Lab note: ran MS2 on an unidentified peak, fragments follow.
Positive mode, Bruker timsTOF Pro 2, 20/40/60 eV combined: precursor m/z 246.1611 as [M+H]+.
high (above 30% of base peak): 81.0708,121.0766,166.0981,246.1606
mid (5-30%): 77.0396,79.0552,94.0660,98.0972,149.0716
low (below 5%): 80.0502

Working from [M+H]+: M = 246.1611 - 1.0073 = 245.1538 Da.
With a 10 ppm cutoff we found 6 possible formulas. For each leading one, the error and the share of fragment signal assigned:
C11H20FN3O2 -0.5 ppm, 11%
C12H24NO2P -2.6 ppm, 21%
C14H19N3O +4.1 ppm, 77%
The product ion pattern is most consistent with C14H19N3O (mass error +4.1 ppm, RDBE 7).
Explained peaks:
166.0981 C8H12N3O+, loss of C6H8
149.0716 C8H9N2O+, loss of C6H11N
121.0766 C7H9N2+, loss of C7H11NO
98.0972 C6H12N+, loss of C8H8N2O
94.0660 C6H8N+, loss of C8H12N2O
81.0708 C6H9+, loss of C8H11N3O
79.0552 C6H7+, loss of C8H13N3O
77.0396 C6H5+, loss of C8H15N3O
Give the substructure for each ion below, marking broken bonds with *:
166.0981 *NC(=O)C1CCc2cn[nH]c2C1
149.0716 *C(=O)C1CCc2cn[nH]c2C1
121.0766 *C1CCc2cn[nH]c2C1
98.0972 *NC1CC2CC2C1
Correct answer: O=C(NC1CC2CC2C1)C1CCc2cn[nH]c2C1 with formula C14H19N3O
